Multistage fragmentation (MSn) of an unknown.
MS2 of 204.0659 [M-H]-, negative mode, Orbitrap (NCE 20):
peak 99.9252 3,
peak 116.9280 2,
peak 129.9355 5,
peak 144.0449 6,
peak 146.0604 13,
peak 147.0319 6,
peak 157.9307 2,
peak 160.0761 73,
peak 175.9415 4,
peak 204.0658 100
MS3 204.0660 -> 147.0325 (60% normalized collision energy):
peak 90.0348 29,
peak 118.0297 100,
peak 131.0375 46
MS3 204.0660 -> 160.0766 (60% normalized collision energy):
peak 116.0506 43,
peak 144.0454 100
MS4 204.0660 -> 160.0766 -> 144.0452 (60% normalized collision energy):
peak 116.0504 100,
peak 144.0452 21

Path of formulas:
C11H10NO3- -(CO2)-> C10H10NO- -(CH4)-> C9H6NO-
formula	C11H11NO3
smiles	COc1ccc2c(ccn2CC(=O)O)c1
